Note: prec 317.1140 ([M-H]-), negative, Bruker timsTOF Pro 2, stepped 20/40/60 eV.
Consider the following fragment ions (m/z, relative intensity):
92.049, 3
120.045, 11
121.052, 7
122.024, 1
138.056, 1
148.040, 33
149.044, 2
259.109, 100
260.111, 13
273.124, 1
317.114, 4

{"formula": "C16H18N2O5", "smiles": "Cc1cc(OCC(=O)O)ccc1NC(=O)Cc1c(C)noc1C"}
